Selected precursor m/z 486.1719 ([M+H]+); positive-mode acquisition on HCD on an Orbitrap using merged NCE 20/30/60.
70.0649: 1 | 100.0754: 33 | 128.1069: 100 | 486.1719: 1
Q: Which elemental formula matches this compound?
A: C24H25ClFN5O3
Q: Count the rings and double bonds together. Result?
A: 14
Q: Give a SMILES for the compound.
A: C=CC(=O)Nc1cc2c(Nc3ccc(F)c(Cl)c3)ncnc2cc1OCCCN1CCOCC1
Q: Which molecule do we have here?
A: Canertinib
